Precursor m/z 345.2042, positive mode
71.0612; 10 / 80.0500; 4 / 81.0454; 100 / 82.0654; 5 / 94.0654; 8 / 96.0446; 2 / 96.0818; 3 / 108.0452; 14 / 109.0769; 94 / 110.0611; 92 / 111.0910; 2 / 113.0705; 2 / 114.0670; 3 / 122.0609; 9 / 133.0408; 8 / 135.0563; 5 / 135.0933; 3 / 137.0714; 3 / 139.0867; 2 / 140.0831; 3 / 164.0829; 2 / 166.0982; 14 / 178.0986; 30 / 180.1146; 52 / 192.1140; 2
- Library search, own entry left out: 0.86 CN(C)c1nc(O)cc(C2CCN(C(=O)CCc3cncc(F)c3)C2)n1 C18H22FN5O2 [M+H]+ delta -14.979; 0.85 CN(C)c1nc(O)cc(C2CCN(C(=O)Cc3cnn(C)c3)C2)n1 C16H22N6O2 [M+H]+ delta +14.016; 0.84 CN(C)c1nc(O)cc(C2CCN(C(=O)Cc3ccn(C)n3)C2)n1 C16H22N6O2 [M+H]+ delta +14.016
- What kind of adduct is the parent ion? [M+H]+
- Candidate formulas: C11H30Cl2N8 (-0.4 ppm), C17H24N6O2 (+2.5 ppm), C14H28ClF3N4 (+4.3 ppm), C19H33ClOS (+8.3 ppm); 38 CHNOPSFCl formulas within 10 ppm
- From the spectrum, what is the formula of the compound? C17H24N6O2
- Assign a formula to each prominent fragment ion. 180.1146 C9H14N3O+, 178.0986 C9H12N3O+, 166.0982 C8H12N3O+, 122.0609 C7H8NO+, 110.0611 C6H8NO+, 109.0769 C6H9N2+, 108.0452 C6H6NO+, 81.0454 C4H5N2+
- What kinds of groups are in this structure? amide, pyrrolidine, pyrazole, pyrimidine
- What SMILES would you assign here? CCn1cc(CC(=O)N2CCC(c3cc(O)nc(N(C)C)n3)C2)cn1
- MS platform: Bruker timsTOF Pro 2
- Which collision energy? 60 eV
- CCS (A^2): 175.6
